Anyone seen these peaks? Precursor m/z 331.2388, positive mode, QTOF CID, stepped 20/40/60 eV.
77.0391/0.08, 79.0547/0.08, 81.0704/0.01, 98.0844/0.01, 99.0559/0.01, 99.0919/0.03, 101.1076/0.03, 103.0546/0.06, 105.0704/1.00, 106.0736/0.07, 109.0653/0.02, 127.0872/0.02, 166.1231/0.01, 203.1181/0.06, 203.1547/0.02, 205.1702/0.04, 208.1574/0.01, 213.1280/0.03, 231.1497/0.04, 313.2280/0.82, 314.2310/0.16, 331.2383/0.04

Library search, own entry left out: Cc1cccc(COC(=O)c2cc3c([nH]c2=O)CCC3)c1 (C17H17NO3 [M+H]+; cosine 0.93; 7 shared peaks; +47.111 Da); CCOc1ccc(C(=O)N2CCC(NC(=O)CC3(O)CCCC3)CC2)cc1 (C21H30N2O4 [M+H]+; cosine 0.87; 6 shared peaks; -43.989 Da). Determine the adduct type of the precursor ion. [M+H]+. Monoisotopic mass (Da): 330.2307. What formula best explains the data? C20H30N2O2. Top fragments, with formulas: 313.2280 C20H29N2O+; 105.0704 C8H9+; 79.0547 C6H7+. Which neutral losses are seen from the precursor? H2O (water) to 313.2280. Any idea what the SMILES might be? Cc1ccccc1CN1CCCN(C(=O)CC(C)(O)C2CC2)CC1. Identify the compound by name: 3-cyclopropyl-3-hydroxy-1-{4-[(2-methylphenyl)methyl]-1,4-diazepan-1-yl}butan-1-one.
